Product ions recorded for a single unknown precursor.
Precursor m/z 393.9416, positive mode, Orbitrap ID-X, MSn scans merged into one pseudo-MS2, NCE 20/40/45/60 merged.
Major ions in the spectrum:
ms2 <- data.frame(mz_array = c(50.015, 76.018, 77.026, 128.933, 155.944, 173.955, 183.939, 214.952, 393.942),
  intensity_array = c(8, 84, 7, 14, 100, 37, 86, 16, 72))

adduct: [M+H]+
formula: C15H9BrClN3OS
smiles: O=C(Nc1nc(-c2ccc(Cl)cc2)cs1)c1cncc(Br)c1
name: 5-bromo-N-[4-(4-chlorophenyl)-1,3-thiazol-2-yl]nicotinamide
